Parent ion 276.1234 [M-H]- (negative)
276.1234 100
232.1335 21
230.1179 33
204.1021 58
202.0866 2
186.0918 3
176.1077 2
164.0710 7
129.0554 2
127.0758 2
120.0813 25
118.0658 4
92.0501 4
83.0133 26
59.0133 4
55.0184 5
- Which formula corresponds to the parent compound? C15H19NO4
- Peak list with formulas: 232.1335 C14H18NO2-; 230.1179 C14H16NO2-; 204.1021 C12H14NO2-; 164.0710 C9H10NO2-; 120.0813 C8H10N-; 92.0501 C6H6N-; 83.0133 C4H3O2-; 55.0184 C3H3O-
- Inferred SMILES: CCOC1CC1C(=O)Nc1ccc(CCC(=O)O)cc1
- MS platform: Orbitrap ID-X
- Collision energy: NCE 30
